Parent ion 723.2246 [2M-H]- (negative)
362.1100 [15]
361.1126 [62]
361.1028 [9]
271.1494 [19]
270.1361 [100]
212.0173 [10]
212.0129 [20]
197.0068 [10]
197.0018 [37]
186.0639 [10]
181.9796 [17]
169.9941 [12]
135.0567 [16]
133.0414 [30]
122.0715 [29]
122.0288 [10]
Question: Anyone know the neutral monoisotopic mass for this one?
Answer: 362.1161
Question: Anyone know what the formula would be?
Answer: C15H18N6O3S
Question: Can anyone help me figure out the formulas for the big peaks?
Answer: 197.0018 C7H5N2O3S-, 133.0414 C7H5N2O-, 122.0715 C6H8N3-
Question: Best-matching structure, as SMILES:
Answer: Cc1noc2ncc(S(=O)(=O)N3CCN(C)C(c4ncc[nH]4)C3)cc12
Question: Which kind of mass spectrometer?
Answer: Bruker timsTOF Pro 2
Question: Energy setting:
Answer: 60 eV
Question: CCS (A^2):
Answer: 236.8
